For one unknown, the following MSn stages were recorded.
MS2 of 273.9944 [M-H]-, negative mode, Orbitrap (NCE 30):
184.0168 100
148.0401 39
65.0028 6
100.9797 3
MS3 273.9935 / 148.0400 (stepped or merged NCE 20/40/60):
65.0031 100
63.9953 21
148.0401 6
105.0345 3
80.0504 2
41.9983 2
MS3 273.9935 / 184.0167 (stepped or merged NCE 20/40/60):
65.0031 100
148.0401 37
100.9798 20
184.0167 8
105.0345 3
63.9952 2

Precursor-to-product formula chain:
C10H9ClNO4S-, minus C2H3ClO2S gives C8H6NO2-
C10H9ClNO4S-, minus C2H2O2S gives C8H7ClNO2-
formula	C10H10ClNO4S
smiles	O=C(NC1(C(=O)O)CCSC1)c1ccc(Cl)o1
